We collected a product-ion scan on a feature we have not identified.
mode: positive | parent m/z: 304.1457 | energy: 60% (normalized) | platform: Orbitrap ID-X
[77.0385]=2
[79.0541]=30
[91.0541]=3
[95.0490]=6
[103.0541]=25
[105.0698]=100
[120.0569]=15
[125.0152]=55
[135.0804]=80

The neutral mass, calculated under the [M+H]+ assumption, is 304.1457 - 1.0073 = 303.1384 Da.
Elemental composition C18H22ClNO (-1.9 ppm, RDBE 8), picked from 14 formulas within 5 ppm.
How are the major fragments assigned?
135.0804 C9H11O+, loss of C9H12ClN
125.0152 C7H6Cl+, loss of C11H17NO; chlorobenzyl
105.0698 C8H9+, loss of C10H14ClNO
103.0541 C8H7+, loss of C10H16ClNO
95.0490 C6H7O+, loss of C12H16ClN
79.0541 C6H7+, loss of C12H16ClNO
Substructure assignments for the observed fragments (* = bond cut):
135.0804 *C(C)c1cccc(OC)c1
125.0152 *Cc1ccccc1Cl
95.0490 *Oc1cccc(*)c1
This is Tecalcet (C18H22ClNO): c1cc(OC)cc(C(C)NCCCc2ccccc2Cl)c1
Remember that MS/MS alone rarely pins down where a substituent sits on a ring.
